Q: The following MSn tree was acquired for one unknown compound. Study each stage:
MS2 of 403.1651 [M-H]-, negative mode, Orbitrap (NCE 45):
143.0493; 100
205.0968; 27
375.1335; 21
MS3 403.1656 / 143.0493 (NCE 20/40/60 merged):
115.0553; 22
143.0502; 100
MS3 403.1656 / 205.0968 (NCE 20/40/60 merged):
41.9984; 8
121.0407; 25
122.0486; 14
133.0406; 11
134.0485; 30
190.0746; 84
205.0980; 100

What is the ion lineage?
C24H23N2O4-, minus C14H16N2O3 gives C10H7O-
C24H23N2O4-, minus C13H10O2 gives C11H13N2O2-
formula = C24H24N2O4
smiles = CCOc1ccc2ccccc2c1C(=O)Nc1ccc(N2CCCC2=O)c(OC)c1
